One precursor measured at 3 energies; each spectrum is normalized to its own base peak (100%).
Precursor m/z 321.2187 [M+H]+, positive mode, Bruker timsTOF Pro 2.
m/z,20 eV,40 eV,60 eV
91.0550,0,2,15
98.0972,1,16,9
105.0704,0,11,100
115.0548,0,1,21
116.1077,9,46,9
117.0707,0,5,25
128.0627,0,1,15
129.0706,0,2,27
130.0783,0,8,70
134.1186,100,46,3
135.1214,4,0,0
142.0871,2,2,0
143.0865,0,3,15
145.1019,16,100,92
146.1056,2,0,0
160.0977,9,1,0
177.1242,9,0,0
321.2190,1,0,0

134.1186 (C6H16NO2+) rules the low-energy spectrum, and 105.0704 (C8H9+) rules the high-energy one.
Question: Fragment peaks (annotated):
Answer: 145.1019 C11H13+, 143.0865 C11H11+, 134.1186 C6H16NO2+, 130.0783 C10H10+, 129.0706 C10H9+, 128.0627 C10H8+, 117.0707 C9H9+, 116.1077 C6H14NO+
Question: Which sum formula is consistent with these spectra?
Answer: C18H28N2O3
Question: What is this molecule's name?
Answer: 3-(1-hydroxypropan-2-yl)-3-(2-hydroxypropyl)-1-(7-methyl-1,2,3,4-tetrahydronaphthalen-1-yl)urea
Question: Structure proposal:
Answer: Cc1ccc2c(c1)C(NC(=O)N(CC(C)O)C(C)CO)CCC2
